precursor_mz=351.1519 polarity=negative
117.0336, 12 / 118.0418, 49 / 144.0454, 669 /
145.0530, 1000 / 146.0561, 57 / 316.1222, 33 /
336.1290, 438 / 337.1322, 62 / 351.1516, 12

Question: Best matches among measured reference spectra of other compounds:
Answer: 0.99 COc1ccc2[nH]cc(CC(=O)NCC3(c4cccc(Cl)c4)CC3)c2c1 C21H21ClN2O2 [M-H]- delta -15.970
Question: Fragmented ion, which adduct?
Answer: [M-H]-
Question: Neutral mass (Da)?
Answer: 352.1587
Question: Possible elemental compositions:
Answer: C21H21FN2O2 (+1.3 ppm), C18H25ClF4 (+3.1 ppm), C14H26FN2O5P (+8.1 ppm), C19H20F4N2 (+8.3 ppm), C10H25N8O2PS (+9.4 ppm); 58 CHNOPSFCl formulas within 10 ppm
Question: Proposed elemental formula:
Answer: C21H21FN2O2
Question: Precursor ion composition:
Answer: C21H20FN2O2-
Question: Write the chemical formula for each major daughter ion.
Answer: 336.1290 C20H17FN2O2-, 316.1222 C20H16N2O2-, 145.0530 C9H7NO-, 144.0454 C9H6NO-
Question: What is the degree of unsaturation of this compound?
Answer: 12
Question: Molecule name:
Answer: N-{[1-(2-fluorophenyl)cyclopropyl]methyl}-2-(5-methoxy-1H-indol-3-yl)acetamide
Question: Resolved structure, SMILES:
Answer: COc1ccc2[nH]cc(CC(=O)NCC3(c4ccccc4F)CC3)c2c1
Question: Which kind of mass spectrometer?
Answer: Bruker timsTOF Pro 2
Question: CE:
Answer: 40 eV
Question: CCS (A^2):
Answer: 180.1
